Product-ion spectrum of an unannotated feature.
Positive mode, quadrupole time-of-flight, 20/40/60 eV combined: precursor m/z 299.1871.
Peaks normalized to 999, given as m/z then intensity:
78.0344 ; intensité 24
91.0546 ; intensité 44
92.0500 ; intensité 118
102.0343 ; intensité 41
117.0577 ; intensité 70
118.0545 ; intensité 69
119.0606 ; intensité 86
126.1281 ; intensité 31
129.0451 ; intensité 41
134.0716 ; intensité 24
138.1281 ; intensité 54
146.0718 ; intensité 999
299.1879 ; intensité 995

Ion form [M+H]+; neutral M computed as 299.1871 - 1.0073 = 298.1798.
Of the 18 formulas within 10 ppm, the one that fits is C17H22N4O (+1.6 ppm, RDBE 9).
My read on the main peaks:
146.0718 C8H8N3+, loss of C9H15NO
138.1281 C9H16N+, loss of C8H7N3O
129.0451 C8H5N2+, loss of C9H18N2O
126.1281 C8H16N+, loss of C9H7N3O
117.0577 C8H7N+, loss of C9H16N3O
92.0500 C6H6N+, loss of C11H17N3O
91.0546 C7H7+, loss of C10H16N4O
Fragments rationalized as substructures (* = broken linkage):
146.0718 *Cn1nc(C)c2cccnc21
126.1281 *N1CCCC2CCCC21
Answer: C17H22N4O, Cc1nn(CC(=O)N2CCCC3CCCC32)c2ncccc12
